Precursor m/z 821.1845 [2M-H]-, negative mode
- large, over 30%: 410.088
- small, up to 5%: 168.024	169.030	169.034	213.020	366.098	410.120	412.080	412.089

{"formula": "C19H19F2NO5S", "fragments": "410.088 C19H18F2NO5S-", "smiles": "O=C(O)CCc1ccc(S(=O)(=O)N2CCCc3cc(OC(F)F)ccc32)cc1", "name": "3-(4-{[6-(difluoromethoxy)-1,2,3,4-tetrahydroquinolin-1-yl]sulfonyl}phenyl)propanoic acid", "instrument": "Bruker timsTOF Pro 2", "collision_energy": "40 eV", "ccs": "257.2"}
